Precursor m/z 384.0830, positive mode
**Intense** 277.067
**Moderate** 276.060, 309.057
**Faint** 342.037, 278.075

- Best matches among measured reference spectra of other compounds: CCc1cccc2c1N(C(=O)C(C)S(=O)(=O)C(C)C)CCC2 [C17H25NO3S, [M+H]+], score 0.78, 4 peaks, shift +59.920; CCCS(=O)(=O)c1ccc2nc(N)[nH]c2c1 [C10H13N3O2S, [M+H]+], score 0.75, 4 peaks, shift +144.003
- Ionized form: [M+H]+
- Chemical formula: C19H17N3O2S2
- Assign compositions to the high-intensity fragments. 276.060 C16H10N3S+
- Groups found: sulfone; aniline nitrogen; benzene ring; pyridine; thiazole
- Write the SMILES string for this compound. CC(C)S(=O)(=O)c1ccc2nccc(Nc3ccc4scnc4c3)c2c1
- MS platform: Orbitrap ID-X
- Collision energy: NCE 60
